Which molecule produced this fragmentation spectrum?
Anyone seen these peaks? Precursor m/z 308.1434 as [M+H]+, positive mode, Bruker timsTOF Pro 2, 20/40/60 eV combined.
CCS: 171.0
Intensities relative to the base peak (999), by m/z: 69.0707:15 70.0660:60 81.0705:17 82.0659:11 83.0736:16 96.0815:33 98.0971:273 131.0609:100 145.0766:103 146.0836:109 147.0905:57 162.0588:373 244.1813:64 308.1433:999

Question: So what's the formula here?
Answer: C15H21N3O2S
Question: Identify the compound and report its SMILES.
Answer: Cc1cc2ncn(S(=O)(=O)N3CCCCCC3)c2cc1C
